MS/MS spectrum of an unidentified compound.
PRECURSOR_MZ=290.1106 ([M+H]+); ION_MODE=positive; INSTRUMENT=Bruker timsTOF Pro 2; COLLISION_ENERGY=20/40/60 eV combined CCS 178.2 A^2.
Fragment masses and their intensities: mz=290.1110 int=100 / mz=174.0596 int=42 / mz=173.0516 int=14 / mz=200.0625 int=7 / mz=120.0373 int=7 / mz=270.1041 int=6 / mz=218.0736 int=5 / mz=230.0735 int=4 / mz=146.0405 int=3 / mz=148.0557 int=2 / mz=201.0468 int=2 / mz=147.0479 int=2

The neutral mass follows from [M+H]+ as 290.1106 - 1.0073 = 289.1033 Da.
Of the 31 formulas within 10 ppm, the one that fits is C15H13F2N3O (+2.3 ppm, RDBE 10).
Consistent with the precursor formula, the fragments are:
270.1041 C15H13FN3O+, loss of hydrogen fluoride (FH)
230.0735 C12H9FN3O+, loss of C3H5F
218.0736 C11H9FN3O+, loss of C4H5F
Each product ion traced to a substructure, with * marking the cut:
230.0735 *CNC(=O)c1ccc(-c2cncnc2)cc1F
218.0736 *NC(=O)c1ccc(-c2cncnc2)cc1F
In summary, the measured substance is n1cncc(-c2ccc(C(=O)NCC3(F)CC3)c(F)c2)c1, of composition C15H13F2N3O.
